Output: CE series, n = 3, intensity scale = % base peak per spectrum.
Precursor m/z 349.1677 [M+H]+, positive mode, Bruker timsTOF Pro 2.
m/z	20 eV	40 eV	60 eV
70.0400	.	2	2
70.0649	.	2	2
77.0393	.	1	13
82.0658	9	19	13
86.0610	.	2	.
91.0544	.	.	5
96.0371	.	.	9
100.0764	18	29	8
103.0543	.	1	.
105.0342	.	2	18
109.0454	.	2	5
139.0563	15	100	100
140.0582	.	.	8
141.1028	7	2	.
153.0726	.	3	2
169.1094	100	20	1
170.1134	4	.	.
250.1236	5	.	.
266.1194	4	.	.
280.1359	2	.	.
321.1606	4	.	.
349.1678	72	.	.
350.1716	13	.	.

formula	C17H21FN4O3
smiles	COc1ccc(CCC(=O)N2CCC(O)(Cn3ccnn3)C2)cc1F
name	3-(3-fluoro-4-methoxyphenyl)-1-{3-hydroxy-3-[(1H-1,2,3-triazol-1-yl)methyl]pyrrolidin-1-yl}propan-1-one
